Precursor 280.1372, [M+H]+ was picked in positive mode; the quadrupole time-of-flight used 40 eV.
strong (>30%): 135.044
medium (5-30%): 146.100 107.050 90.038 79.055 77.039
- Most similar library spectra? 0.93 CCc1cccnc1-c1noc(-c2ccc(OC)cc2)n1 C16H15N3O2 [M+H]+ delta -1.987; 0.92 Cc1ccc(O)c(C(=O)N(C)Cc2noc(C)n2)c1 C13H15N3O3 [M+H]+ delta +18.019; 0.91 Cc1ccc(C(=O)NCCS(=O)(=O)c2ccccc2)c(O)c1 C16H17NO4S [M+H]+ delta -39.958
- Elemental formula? C15H21NO2S
- Fragment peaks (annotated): 146.100 C7H16NS+, 135.044 C8H7O2+, 107.050 C7H7O+, 90.038 C3H8NS+, 79.055 C6H7+, 77.039 C6H5+
- Substructure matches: amide; phenol; thioether; benzene ring
- Propose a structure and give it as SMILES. C1CC(C)(C)SCCN1C(=O)c1cc(C)ccc1O
- What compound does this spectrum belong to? 2-(7,7-dimethyl-1,4-thiazepane-4-carbonyl)-4-methylphenol
